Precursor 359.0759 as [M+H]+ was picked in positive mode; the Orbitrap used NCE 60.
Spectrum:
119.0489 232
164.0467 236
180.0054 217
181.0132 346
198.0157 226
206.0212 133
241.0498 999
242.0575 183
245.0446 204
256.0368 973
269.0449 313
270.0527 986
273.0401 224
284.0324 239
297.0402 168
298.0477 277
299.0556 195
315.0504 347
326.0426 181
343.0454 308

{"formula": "C18H14O8", "class": "Phenylpropanoids and polyketides > Isoflavonoids", "name": "Dichotomitin", "smiles": "COc1cc(-c2coc3cc4c(c(O)c3c2=O)OCO4)cc(O)c1OC", "main_genus": "Iris"}
